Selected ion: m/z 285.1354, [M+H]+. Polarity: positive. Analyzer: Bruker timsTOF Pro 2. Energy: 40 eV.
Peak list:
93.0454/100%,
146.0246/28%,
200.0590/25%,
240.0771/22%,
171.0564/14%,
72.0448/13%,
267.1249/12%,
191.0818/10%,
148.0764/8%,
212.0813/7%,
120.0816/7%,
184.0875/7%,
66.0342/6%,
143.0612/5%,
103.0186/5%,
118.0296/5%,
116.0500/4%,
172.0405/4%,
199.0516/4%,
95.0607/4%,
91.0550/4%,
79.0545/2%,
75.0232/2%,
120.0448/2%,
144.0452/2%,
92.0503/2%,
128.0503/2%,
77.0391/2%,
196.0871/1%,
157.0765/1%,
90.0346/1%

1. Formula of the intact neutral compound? C15H16N4O2
2. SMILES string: Cc1nccc(C(=O)Nc2cccc(C(=O)N(C)C)c2)n1
